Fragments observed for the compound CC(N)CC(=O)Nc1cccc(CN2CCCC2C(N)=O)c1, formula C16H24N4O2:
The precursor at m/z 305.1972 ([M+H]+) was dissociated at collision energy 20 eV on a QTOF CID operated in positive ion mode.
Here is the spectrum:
148.0763 65
174.0923 23
191.1186 58
217.1344 116
220.1450 59
260.1765 999
262.1559 91
305.1977 425
